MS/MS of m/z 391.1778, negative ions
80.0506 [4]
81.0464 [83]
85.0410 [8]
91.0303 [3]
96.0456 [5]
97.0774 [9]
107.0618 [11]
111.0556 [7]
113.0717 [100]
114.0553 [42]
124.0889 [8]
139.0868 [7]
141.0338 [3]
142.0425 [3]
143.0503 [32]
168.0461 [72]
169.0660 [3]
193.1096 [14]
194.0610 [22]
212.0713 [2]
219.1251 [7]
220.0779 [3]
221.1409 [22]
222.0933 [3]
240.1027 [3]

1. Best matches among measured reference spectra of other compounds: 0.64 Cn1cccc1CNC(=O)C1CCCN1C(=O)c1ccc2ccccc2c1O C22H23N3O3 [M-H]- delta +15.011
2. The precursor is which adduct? [M-H]-
3. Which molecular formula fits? C22H24N4O3
4. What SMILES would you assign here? CC(NC(=O)C1CCCN1C(=O)c1ccc2ccccc2c1O)c1cnn(C)c1
5. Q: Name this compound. 1-(1-hydroxynaphthalene-2-carbonyl)-N-[1-(1-methyl-1H-pyrazol-4-yl)ethyl]pyrrolidine-2-carboxamide
6. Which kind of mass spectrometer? Bruker timsTOF Pro 2
7. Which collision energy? 60 eV
8. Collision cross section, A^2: 194.3
